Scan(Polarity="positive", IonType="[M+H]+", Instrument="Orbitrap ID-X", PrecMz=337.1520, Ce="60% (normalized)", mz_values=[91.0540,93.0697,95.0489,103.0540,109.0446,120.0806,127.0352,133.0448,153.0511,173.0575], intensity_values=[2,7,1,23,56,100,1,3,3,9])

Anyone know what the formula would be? C18H19F3N2O. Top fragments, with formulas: 173.0575 C9H8F3+, 120.0806 C8H10N+, 103.0540 C8H7+. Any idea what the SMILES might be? NC(CNC(=O)CC(c1ccccc1)C(F)(F)F)c1ccccc1.
